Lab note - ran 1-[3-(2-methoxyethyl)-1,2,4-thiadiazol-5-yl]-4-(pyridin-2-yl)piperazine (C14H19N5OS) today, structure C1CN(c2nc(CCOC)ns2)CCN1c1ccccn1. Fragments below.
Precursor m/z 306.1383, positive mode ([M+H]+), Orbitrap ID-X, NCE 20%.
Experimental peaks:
110.989; 22,
121.076; 234,
147.091; 59,
162.102; 39,
186.069; 46,
274.112; 55,
306.138; 999
